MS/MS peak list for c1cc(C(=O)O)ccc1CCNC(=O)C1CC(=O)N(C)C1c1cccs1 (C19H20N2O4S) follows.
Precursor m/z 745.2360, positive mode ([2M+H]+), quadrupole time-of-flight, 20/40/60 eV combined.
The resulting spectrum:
131.0494:24 180.0486:4 182.0636:16 208.0430:21 355.1109:84 373.1217:100
